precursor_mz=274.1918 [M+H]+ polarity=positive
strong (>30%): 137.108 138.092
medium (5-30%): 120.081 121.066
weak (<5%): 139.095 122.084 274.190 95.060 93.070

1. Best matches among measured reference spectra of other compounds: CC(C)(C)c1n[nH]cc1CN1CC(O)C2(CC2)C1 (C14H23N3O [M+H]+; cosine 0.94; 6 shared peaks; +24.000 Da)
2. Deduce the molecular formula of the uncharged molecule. C16H23N3O
3. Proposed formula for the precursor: C16H24N3O+
4. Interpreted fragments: 138.092 C8H12NO+; 137.108 C8H13N2+; 121.066 C8H9O+; 120.081 C8H10N+
5. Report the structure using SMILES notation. CC(C)(C)c1n[nH]cc1CNCc1ccccc1CO
6. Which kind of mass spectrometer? Bruker timsTOF Pro 2
7. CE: 20 eV
8. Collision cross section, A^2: 168.3
